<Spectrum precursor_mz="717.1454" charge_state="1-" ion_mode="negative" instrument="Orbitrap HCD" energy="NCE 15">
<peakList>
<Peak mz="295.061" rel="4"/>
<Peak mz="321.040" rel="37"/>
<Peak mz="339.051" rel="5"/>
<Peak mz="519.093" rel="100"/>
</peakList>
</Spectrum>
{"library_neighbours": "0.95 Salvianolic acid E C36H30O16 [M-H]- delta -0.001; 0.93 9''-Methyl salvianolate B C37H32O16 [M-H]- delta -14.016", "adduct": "[M-H]-", "formula": "C36H30O16", "class": "Phenylpropanoids and polyketides > 2-arylbenzofuran flavonoids", "np_class": "Shikimates and Phenylpropanoids / Lignans", "groups": "carboxylic acid, ester, phenol, benzene ring", "smiles": "c12c(O)ccc(C=CC(=O)OC(Cc3ccc(O)c(O)c3)C(=O)O)c1C(C(=O)OC(Cc1ccc(O)c(O)c1)C(=O)O)C(c1ccc(O)c(O)c1)O2", "name": "Salvianolic acid B", "main_family": "Lamiaceae"}
